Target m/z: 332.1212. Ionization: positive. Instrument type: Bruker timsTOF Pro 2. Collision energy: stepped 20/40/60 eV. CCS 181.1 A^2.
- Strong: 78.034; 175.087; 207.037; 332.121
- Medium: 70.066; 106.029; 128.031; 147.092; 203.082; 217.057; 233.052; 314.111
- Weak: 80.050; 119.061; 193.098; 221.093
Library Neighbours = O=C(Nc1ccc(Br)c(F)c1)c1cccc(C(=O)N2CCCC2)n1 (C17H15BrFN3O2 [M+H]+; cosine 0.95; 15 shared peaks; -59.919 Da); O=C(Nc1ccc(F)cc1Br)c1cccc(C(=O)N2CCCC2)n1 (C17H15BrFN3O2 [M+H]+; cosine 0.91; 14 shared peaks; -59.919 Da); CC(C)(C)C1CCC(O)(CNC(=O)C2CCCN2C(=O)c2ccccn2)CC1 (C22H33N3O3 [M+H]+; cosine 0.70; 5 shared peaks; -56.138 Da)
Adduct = [M+H]+
Formula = C17H15F2N3O2
Fragments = 203.082 C11H11N2O2+, 175.087 C10H11N2O+, 106.029 C6H4NO+
Rdbe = 11
Smiles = O=C(Nc1ccc(F)c(F)c1)c1cccc(C(=O)N2CCCC2)n1
